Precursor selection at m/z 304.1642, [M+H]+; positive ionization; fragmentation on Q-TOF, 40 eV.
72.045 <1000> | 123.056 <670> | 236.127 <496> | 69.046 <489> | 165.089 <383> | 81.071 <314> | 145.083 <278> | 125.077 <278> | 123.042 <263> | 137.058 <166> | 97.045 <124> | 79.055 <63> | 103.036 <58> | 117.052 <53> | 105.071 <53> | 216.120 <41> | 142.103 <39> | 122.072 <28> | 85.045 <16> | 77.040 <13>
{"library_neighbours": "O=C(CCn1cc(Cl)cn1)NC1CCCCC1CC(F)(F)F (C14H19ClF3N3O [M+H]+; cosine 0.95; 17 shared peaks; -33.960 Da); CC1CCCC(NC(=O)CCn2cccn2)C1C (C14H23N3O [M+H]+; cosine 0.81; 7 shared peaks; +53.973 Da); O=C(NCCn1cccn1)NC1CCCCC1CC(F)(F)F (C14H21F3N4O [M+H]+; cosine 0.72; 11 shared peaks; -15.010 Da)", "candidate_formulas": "C10H22N7O2P (-1.1 ppm), C14H20F3N3O (+3.6 ppm), C8H23ClFN7O2 (-5.5 ppm), C13H22FN3O4 (-8.3 ppm), C9H23F2N5O2S (+9.5 ppm); 22 CHNOPSFCl formulas within 10 ppm", "formula": "C14H20F3N3O", "fragments": "236.127 C11H17F3NO+, 165.089 C8H12F3+, 145.083 C8H11F2+, 125.077 C8H10F+, 123.056 C6H7N2O+, 81.071 C6H9+, 72.045 C3H6NO+, 69.046 C3H5N2+", "smiles": "O=C(CCn1cccn1)NC1CCCCC1CC(F)(F)F"}
